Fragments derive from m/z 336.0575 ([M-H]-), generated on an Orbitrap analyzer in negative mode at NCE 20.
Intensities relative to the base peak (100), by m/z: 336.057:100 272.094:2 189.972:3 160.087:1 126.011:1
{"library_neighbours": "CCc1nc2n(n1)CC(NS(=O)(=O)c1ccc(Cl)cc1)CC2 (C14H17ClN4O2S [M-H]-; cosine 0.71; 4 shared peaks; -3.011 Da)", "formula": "C15H16ClN3O2S", "smiles": "O=S(=O)(NC1CCN(c2ccccn2)C1)c1cccc(Cl)c1"}
